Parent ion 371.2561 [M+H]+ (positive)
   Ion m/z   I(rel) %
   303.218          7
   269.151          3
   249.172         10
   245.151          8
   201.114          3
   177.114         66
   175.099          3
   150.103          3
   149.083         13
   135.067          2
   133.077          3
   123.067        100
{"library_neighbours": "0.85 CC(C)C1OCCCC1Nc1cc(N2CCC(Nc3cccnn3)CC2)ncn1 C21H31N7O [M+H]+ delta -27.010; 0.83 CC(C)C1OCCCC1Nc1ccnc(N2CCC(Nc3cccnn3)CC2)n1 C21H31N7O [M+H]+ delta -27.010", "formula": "C20H30N6O", "groups": "piperidine, pyrazole, pyrimidine", "smiles": "CC(C)C1OCCCC1Nc1cc(N2CCC(n3cccn3)CC2)ncn1", "instrument": "Bruker timsTOF Pro 2", "collision_energy": "60 eV", "ccs": "199.0"}
